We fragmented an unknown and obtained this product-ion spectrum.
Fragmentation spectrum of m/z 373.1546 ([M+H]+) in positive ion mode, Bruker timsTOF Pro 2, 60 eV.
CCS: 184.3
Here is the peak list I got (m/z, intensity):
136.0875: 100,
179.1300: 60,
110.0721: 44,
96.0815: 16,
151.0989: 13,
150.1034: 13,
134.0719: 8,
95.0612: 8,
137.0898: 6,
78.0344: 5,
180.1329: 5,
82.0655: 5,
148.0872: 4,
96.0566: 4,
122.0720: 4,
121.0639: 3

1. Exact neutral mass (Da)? 372.1465
2. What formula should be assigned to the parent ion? C18H22ClN6O+
3. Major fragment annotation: 179.1300 C9H15N4+; 136.0875 C7H10N3+; 110.0721 C5H8N3+
4. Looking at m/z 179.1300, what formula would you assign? C9H15N4+
5. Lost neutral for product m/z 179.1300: C9H7ClN2O
6. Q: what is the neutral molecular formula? C18H21ClN6O
7. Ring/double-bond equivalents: 11
8. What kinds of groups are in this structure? tertiary amine; benzene ring; piperidine; aryl chloride
9. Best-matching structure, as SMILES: Cc1nc(C2CCCN(CCc3nc(-c4ccc(Cl)cc4)no3)C2)n[nH]1
